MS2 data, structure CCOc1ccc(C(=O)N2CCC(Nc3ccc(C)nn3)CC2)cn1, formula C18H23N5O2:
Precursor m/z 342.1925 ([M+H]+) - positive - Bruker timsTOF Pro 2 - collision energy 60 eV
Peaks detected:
mass	Relative	Ion
122.0241	100	C6H4NO2+
94.0291	38	C5H4NO+
150.0554	6	C8H8NO2+
66.0335	4	C4H4N+
110.0717	3	C5H8N3+
CCS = 186.5
